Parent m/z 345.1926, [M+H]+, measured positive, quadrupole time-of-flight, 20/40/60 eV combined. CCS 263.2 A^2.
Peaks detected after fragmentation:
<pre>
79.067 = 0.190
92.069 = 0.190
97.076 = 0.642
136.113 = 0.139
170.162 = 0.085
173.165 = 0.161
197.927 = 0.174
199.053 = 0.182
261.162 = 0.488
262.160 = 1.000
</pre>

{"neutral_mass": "344.1848", "formula": "C18H24N4O3", "rdbe": "9", "smiles": "Cc1noc(C2CN(C(=O)COc3c(C)cccc3C)CCN2C)n1"}
